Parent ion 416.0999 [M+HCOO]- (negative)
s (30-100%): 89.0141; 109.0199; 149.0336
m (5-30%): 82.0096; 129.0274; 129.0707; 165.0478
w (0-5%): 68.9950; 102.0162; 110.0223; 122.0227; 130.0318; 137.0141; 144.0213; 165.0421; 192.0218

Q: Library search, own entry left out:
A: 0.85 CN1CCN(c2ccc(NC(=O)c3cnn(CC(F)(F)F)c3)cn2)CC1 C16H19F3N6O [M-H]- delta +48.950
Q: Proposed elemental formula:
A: C17H17ClF3N3O
Q: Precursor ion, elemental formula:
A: C18H18ClF3N3O3-
Q: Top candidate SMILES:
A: C1CCC1(CNC(=O)c1cnn(CC(F)(F)F)c1)c1ccc(Cl)cc1
Q: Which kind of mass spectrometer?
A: Bruker timsTOF Pro 2
Q: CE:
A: 60 eV
Q: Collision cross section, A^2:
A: 192.2
